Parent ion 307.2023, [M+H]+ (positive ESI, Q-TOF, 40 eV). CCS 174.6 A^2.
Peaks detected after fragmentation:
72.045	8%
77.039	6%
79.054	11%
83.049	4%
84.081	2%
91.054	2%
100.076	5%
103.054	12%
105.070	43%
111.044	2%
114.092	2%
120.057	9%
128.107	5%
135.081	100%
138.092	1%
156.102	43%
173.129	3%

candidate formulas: C17H26N2O3 (+2.2 ppm), C15H28F2N2S (+2.9 ppm), C11H27N6O2P (+5.6 ppm), C10H23FN8O2 (+7.3 ppm), C12H24F2N6O (-9.6 ppm); 14 CHNOPSFCl formulas within 10 ppm
formula: C17H26N2O3
fragments: 156.102 C8H14NO2+, 135.081 C9H11O+, 105.070 C8H9+, 103.054 C8H7+, 79.054 C6H7+
diagnostic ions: 77.039 = phenyl
smiles: C1CC(CNC(C)c2cccc(OC)c2)OC1C(=O)N(C)C
